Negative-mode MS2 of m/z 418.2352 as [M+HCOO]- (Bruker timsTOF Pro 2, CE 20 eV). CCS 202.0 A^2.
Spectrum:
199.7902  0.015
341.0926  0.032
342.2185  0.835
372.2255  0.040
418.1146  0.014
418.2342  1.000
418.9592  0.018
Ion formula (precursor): C22H32N3O5-. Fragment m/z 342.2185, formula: C20H28N3O2-. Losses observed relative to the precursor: CH2O2 (formic acid from the adduct) to 372.2255. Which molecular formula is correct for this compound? C21H31N3O3. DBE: 8. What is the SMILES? CNC(=O)C1CCN(C(=O)CN2CCCC(CO)(c3ccccc3)C2)CC1.
